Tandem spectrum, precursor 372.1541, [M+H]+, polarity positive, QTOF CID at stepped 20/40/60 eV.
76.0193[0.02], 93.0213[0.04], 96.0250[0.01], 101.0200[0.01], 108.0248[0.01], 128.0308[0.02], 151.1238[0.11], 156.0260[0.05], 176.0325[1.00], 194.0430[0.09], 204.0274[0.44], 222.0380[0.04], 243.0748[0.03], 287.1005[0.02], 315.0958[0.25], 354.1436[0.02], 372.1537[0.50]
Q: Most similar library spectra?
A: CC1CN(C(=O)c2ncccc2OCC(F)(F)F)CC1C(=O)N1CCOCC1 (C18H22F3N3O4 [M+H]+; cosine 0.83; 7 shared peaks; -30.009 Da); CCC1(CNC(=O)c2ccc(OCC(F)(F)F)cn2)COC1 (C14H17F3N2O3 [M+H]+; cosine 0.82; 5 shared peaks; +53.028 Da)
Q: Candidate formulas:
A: C17H20F3N3O3 (+3.1 ppm), C11H22FN5O8 (+4.3 ppm), C20H25N3S2 (-5.8 ppm), C20H17N7O (-7.1 ppm); 80 CHNOPSFCl formulas within 10 ppm
Q: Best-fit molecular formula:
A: C17H20F3N3O3
Q: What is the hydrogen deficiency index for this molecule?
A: 8
Q: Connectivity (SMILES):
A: c1cc(C(=O)N2CCCC(C(=O)NC3CC3)C2)ncc1OCC(F)(F)F
